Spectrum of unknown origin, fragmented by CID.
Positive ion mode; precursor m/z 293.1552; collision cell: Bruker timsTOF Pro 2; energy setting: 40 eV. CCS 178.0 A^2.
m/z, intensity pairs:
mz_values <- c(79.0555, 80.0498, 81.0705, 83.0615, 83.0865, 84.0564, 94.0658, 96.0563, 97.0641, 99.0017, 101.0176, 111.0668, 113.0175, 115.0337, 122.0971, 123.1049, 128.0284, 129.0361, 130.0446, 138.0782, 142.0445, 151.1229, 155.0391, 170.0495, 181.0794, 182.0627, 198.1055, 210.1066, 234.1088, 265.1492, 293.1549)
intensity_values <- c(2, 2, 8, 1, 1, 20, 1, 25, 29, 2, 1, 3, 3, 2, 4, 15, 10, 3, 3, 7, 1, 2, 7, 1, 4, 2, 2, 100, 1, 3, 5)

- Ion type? [M+H]+
- Neutral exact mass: 292.1470
- What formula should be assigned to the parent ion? C13H21N6S+
- What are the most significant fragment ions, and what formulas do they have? 210.1066 C10H16N3S+; 128.0284 C4H6N3S+; 97.0641 C4H7N3+; 96.0563 C4H6N3+; 84.0564 C3H6N3+
- Write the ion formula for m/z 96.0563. C4H6N3+
- Proposed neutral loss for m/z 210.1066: C3H5N3
- Neutral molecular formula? C13H20N6S
- Sum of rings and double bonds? 7
- functional_groups: aniline nitrogen
- Compound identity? 5-(cyclohexylmethyl)-N-[(1-methyl-1H-1,2,3-triazol-5-yl)methyl]-1,3,4-thiadiazol-2-amine
- Best-matching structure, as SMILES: Cn1nncc1CNc1nnc(CC2CCCCC2)s1
